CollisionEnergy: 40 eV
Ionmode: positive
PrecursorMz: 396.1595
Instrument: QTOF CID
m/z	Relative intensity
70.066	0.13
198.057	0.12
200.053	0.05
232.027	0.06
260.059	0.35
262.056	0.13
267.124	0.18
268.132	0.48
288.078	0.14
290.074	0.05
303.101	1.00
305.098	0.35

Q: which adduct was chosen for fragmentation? [M+H]+
Proposed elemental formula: C21H22ClN5O
Propose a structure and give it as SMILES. O=c1c(Cl)c(N2CCN(CCc3ccccn3)CC2)cnn1-c1ccccc1
